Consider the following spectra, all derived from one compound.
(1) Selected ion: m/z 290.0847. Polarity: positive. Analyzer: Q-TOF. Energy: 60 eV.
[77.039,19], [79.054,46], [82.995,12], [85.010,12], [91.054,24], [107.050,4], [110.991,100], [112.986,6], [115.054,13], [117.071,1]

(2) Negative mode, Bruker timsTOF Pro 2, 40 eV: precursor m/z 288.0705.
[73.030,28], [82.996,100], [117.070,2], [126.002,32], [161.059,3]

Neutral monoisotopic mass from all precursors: 289.0774 from 290.0847 as [M+H]+; 289.0778 from 288.0705 as [M-H]-.
Proposed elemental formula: C15H15NO3S. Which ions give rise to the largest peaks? from the [M-H]- precursor, 161.059 C10H9O2-, 126.002 C5H4NOS-, 82.996 C4H3S-, 73.030 C3H5O2-. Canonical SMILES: CC(C(=O)O)C(NC(=O)c1cccs1)c1ccccc1.
